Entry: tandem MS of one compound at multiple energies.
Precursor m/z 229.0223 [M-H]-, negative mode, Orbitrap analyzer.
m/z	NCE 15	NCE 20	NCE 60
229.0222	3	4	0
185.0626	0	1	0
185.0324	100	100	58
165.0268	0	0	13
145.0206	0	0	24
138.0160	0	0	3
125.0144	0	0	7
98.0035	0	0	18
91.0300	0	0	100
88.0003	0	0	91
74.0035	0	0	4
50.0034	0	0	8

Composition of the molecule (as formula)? C9H5F3N2O2
Predicted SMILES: O=C(O)c1c(C(F)(F)F)nc2ccccn12
